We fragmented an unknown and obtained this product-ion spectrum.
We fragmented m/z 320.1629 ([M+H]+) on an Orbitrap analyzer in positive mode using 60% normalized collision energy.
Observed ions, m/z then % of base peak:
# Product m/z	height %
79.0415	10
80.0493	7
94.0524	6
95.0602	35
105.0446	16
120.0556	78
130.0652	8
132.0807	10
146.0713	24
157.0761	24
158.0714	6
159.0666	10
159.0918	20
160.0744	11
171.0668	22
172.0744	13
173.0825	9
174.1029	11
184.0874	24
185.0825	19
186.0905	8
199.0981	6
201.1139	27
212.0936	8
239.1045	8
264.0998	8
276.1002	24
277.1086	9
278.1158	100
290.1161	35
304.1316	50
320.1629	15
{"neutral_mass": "319.1545", "precursor_ion": "C17H18N7+", "fragments": "304.1316 C16H14N7+, 290.1161 C15H12N7+, 278.1158 C14H12N7+, 120.0556 C6H6N3+, 95.0602 C5H7N2+", "formula": "C17H17N7", "rdbe": "13", "class": "Pyrimidines and pyrimidine derivatives", "groups": "aniline nitrogen, pyridine, pyrimidine", "smiles": "Nc1ncc(-c2ccnc(Nc3ccncc3)n2)c(CC2CC2)n1", "name": "Pik-iii"}
